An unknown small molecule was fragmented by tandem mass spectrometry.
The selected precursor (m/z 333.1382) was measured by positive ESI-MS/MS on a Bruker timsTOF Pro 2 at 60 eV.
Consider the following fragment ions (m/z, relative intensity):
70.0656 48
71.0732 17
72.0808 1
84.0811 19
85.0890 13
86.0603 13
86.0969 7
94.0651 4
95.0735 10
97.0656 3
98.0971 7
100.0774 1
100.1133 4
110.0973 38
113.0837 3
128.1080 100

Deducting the [M+H]+ adduct from the precursor gives 333.1382 - 1.0073 = 332.1309 Da.
Taking C16H20N4O2S from the 63 candidates at 10 ppm (+0.7 ppm error, RDBE 9).
Top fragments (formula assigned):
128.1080 C7H14NO+, loss of C9H7N3OS
110.0973 C7H12N+, loss of C9H9N3O2S
95.0735 C6H9N+, loss of C10H12N3O2S
86.0969 C5H12N+, loss of C11H9N3O2S
86.0603 C4H8NO+, loss of C12H13N3OS
85.0890 C5H11N+, loss of C11H10N3O2S
84.0811 C5H10N+, loss of C11H11N3O2S
71.0732 C4H9N+, loss of C12H12N3O2S
70.0656 C4H8N+, loss of C12H13N3O2S
Substructures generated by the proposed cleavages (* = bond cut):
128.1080 *CN1CC(C)OC(C)C1
Matched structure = 5-{[(2R,6S)-2,6-dimethylmorpholin-4-yl]methyl}-N-phenyl-1,3,4-thiadiazole-2-carboxamide, C16H20N4O2S, CC1CN(Cc2nnc(C(=O)Nc3ccccc3)s2)CC(C)O1
